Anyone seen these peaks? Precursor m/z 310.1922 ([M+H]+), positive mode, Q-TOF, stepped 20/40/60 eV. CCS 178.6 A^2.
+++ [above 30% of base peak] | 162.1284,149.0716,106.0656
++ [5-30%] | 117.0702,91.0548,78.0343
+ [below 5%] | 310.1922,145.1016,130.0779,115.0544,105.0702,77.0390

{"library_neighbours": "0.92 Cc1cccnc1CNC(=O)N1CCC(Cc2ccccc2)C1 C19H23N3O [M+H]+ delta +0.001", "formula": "C19H23N3O", "fragments": "162.1284 C11H16N+, 149.0716 C8H9N2O+, 106.0656 C7H8N+", "diagnostic_ions": "91.0548 = benzyl/tropylium", "smiles": "N1(C(=O)NC(C)c2ccccn2)CCC(Cc2ccccc2)C1"}
